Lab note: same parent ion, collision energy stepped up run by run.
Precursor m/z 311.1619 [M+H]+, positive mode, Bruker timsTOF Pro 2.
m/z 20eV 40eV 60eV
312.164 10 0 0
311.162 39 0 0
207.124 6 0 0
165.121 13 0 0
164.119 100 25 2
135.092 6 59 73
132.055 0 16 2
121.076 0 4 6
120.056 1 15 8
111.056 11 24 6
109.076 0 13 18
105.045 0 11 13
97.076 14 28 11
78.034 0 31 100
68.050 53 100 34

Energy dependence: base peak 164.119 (C9H14N3+) at low CE -> 78.034 (C5H4N+) at high CE.
Formula	C16H18N6O
Smiles	Cc1cc(C)n(C2CN(Cc3nc(-c4ccccn4)no3)C2)n1
